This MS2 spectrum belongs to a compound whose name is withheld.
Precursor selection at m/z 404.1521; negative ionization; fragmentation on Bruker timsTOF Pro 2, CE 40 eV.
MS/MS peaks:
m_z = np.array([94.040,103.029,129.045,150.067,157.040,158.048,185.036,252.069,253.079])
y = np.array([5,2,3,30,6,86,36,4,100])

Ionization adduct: [M-H]-
Formula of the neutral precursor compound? C22H20FN5O2
Resolved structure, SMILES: O=C(CCCCc1c[nH]nn1)Nc1ccc(Oc2ccc(F)cc2)c2ccncc12
